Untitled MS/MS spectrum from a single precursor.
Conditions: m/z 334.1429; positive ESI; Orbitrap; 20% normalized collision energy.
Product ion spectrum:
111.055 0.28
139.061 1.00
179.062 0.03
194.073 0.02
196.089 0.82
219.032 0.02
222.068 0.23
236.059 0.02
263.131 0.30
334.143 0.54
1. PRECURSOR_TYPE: [M+H]+
2. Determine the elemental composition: C16H20ClN5O
3. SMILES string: Cc1c(NC(=O)N2CCC(c3ccc(Cl)cc3)CC2)nnn1C
